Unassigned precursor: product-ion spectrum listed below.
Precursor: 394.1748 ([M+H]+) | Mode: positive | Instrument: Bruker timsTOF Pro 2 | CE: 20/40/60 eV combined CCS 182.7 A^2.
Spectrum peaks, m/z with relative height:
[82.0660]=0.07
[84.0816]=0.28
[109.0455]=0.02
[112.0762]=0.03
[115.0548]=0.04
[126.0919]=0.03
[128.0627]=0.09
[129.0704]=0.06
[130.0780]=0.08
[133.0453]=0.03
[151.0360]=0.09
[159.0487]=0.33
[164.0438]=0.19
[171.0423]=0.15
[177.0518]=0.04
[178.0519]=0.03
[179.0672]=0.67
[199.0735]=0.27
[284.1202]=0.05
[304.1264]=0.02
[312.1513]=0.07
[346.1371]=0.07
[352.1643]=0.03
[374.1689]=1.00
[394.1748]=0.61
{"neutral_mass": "393.1664", "precursor_ion": "C20H23F3N3O2+", "fragments": "374.1689 C20H22F2N3O2+, 199.0735 C11H10F3+, 179.0672 C11H9F2+, 171.0423 C9H6F3+, 84.0816 C5H10N+", "neutral_losses": "FH (hydrogen fluoride) to 374.1689", "formula": "C20H22F3N3O2", "rdbe": "10", "groups": "amide, benzene ring, pyrrolidine, trifluoromethyl", "smiles": "CC(=O)N1CCC(C)(c2nc(C3(c4cccc(C(F)(F)F)c4)CCC3)no2)C1"}
